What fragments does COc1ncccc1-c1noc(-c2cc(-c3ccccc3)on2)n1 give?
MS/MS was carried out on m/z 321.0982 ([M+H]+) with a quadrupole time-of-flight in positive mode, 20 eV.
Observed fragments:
mz[105.034]=7,mz[162.030]=2,mz[172.040]=100,mz[176.046]=8,mz[190.050]=6,mz[243.052]=9,mz[321.099]=98
